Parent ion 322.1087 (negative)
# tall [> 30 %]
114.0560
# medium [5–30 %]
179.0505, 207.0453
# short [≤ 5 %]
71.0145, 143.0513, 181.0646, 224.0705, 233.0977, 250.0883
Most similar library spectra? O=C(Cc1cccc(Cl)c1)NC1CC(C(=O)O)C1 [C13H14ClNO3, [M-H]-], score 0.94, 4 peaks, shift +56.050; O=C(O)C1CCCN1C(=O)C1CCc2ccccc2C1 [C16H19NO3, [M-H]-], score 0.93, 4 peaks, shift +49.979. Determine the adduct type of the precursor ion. [M-H]-. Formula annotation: C19H17NO4. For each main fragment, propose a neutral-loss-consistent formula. 207.0453 C14H7O2-, 179.0505 C13H7O-, 114.0560 C5H8NO2-. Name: (1s,3s)-3-(2-{naphtho[2,1-b]furan-2-yl}acetamido)cyclobutane-1-carboxylic acid. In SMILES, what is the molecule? O=C(Cc1cc2c(ccc3ccccc32)o1)NC1CC(C(=O)O)C1. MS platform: Bruker timsTOF Pro 2. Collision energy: 40 eV. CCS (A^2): 187.6.
